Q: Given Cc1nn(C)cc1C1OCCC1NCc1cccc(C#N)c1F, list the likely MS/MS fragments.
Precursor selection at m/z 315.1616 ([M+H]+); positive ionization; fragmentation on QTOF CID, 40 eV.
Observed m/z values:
97.077 | 68 (C5H9N2+),
107.030 | 33 (C7H4F+),
109.077 | 52,
125.072 | 82 (C6H9N2O+),
127.088 | 34 (C6H11N2O+),
134.041 | 1000 (C8H5FN+),
150.104 | 31,
189.083 | 32 (C11H10FN2+),
191.062 | 71 (C10H8FN2O+),
219.093 | 28 (C12H12FN2O+),
315.162 | 65 (C17H20FN4O+)
Ion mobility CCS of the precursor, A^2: 163.5
